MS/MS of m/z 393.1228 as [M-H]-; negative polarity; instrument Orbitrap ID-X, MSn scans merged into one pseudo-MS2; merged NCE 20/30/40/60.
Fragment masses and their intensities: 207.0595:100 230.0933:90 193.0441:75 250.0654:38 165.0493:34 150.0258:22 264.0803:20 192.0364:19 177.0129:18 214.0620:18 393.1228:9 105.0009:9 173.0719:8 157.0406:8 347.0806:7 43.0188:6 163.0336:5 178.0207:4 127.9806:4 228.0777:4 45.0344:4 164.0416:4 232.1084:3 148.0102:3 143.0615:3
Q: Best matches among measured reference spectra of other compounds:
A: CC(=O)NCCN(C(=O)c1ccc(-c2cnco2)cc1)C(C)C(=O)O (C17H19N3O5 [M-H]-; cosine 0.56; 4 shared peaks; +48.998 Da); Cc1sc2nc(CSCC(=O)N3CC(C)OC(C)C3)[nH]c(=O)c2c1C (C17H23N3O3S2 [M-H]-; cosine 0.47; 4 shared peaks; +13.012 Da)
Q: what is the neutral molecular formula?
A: C17H22N4O5S
Q: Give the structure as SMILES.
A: CCOC(=O)CNC(=O)CSc1c(CC)cnc2c1c(=O)n(C)c(=O)n2C
